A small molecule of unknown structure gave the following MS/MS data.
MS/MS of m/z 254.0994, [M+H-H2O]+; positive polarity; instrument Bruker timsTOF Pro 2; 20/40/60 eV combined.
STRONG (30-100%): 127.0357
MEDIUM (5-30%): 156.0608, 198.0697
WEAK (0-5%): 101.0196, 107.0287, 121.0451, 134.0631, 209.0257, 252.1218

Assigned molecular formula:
C13H15F2NO3
Detected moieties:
carboxylic acid, amide, benzene ring, aryl fluoride
SMILES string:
CCC(=O)N(CCC(=O)O)Cc1cccc(F)c1F
